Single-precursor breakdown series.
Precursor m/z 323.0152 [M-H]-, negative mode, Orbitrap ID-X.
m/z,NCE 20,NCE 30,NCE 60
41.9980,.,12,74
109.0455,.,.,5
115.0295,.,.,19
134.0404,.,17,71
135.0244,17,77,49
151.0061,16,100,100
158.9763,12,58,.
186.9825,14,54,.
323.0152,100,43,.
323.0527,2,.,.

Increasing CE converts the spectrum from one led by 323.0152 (C15H10Cl2FN2O-) to one led by 151.0061 (C7H4ClN2-).
fragments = 151.0061 C7H4ClN2-, 134.0404 C8H5FN-, 115.0295 C7H3N2-, 41.9980 CNO-
formula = C15H11Cl2FN2O
smiles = O=C(Cc1ccc(F)cc1)NN=Cc1ccc(Cl)cc1Cl
